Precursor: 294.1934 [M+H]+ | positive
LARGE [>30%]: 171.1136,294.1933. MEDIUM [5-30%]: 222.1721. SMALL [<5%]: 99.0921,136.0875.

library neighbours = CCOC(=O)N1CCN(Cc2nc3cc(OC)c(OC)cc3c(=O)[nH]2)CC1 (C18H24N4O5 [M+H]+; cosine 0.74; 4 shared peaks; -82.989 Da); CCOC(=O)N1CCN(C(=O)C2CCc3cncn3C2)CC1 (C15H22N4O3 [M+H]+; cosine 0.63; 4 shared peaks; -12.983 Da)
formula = C14H23N5O2
fragments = 222.1721 C11H20N5+, 171.1136 C8H15N2O2+, 99.0921 C5H11N2+
groups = amide; alcohol; tertiary amine; piperazine
smiles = CC(O)C(=O)N1CCN(Cc2nnc3n2CCCC3)CC1
name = 2-hydroxy-1-[4-({5H,6H,7H,8H-[1,2,4]triazolo[4,3-a]pyridin-3-yl}methyl)piperazin-1-yl]propan-1-one
instrument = Bruker timsTOF Pro 2
collision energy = 20 eV
ccs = 168.0
